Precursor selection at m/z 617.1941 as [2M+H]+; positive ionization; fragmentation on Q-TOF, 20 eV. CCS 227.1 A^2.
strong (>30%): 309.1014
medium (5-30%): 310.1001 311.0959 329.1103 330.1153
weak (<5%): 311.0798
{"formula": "C15H17ClN2O3", "precursor_ion": "C30H35Cl2N4O6+"}
